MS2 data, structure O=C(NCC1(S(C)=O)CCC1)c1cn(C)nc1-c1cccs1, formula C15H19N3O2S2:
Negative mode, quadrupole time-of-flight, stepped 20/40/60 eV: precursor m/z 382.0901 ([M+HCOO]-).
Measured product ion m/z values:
```
148.0105 [64] <C7H4N2S->
163.0339 [319] <C8H7N2S->
272.0862 [266] <C14H14N3OS->
336.0837 [999] <C15H18N3O2S2->
```
CCS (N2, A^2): 191.9
